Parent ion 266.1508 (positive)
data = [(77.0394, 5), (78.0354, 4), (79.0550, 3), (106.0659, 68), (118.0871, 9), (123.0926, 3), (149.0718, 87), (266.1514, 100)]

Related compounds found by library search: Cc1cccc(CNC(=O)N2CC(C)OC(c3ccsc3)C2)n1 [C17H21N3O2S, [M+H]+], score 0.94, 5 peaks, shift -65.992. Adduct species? [M+H]+. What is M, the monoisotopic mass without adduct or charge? 265.1426. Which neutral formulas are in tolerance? C10H20FN3O4 (-1.0 ppm), C11H24NO4P (-2.9 ppm), C13H19N3O3 (+3.3 ppm), C7H20N7O2P (+7.2 ppm); 11 CHNOPSFCl formulas within 10 ppm. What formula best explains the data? C13H19N3O3. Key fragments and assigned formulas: 149.0718 C8H9N2O+; 118.0871 C5H12NO2+; 106.0659 C7H8N+. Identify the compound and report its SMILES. c1cnc(C)c(CNC(=O)NCC2COCCO2)c1. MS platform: Bruker timsTOF Pro 2. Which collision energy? 20/40/60 eV combined. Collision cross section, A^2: 166.4.
